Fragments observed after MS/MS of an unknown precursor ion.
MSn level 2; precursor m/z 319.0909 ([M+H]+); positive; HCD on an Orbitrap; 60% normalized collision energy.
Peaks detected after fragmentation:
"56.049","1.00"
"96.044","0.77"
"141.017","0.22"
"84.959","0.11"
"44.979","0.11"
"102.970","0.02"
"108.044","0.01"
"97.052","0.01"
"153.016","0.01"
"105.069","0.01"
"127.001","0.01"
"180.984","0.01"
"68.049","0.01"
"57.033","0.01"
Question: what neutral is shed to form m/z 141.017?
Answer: C9H10N2O2
Question: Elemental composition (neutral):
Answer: C16H15FN2O2S
Question: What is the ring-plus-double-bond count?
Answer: 10
Question: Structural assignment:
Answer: O=C(CSc1ccc(F)cc1)N1CC(Oc2ccncc2)C1
